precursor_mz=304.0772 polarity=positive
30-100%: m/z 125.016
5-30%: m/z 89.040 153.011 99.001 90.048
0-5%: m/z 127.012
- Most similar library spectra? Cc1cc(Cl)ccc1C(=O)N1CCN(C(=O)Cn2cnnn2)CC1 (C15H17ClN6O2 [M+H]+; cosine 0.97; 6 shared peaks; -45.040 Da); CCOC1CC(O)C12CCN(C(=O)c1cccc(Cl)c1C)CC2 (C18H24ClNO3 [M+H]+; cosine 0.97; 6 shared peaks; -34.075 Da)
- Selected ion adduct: [M+H]+
- Exact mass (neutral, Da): 303.0696
- Formulas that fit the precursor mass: C13H18ClNO3S (+1.1 ppm), C10H13N3O8 (-1.1 ppm), C16H11F2NO3 (-2.6 ppm), C10H19ClFNO4S (-2.7 ppm), C10H17F3NO2PS (+9.7 ppm); 52 CHNOPSFCl formulas within 10 ppm
- Which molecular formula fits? C13H18ClNO3S
- What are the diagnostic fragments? 125.016 = chlorobenzyl
- Top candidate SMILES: Cc1ccc(C(=O)NCC(C)(C)S(C)(=O)=O)cc1Cl
- MS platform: Bruker timsTOF Pro 2
- CE: 60 eV
- Collision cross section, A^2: 167.6
